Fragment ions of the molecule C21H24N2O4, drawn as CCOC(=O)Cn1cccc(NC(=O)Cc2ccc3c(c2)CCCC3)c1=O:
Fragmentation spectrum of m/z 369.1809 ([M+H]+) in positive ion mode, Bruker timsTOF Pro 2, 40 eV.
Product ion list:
#	m/z	Height (%)
1	197.093	16
2	169.061	3
3	151.051	100
4	145.102	72
5	130.078	2
6	123.056	69
7	117.071	5
8	93.045	6
